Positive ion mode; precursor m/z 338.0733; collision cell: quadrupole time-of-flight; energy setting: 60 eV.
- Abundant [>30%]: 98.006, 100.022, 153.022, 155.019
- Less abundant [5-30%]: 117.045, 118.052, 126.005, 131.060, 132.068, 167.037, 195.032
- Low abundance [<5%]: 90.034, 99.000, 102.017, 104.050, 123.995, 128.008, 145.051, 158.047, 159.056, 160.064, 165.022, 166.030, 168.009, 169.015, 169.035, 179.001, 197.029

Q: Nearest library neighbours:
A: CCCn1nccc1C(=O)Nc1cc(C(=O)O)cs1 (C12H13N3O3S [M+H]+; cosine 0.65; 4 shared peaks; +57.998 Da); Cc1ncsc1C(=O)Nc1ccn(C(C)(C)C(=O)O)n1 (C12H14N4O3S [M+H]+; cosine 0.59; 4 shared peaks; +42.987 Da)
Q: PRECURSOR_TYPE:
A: [M+H]+
Q: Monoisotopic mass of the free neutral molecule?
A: 337.0652
Q: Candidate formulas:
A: C18H9F2N3O2 (-0.8 ppm), C15H16ClN3O2S (+2.5 ppm), C9H17F2NO8S (+5.1 ppm), C16H14F2NO3P (-5.7 ppm), C16H11N5O2S (+7.9 ppm); 97 CHNOPSFCl formulas within 10 ppm
Q: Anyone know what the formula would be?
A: C15H16ClN3O2S
Q: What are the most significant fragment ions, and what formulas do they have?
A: 167.037 C8H8ClN2+; 153.022 C7H6ClN2+; 132.068 C8H8N2+; 131.060 C8H7N2+; 118.052 C7H6N2+; 117.045 C7H5N2+; 100.022 C4H6NS+; 98.006 C4H4NS+
Q: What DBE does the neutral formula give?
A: 9
Q: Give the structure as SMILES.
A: Cc1ncc(C(=O)Nc2cccc(Cl)c2N2CCOCC2)s1
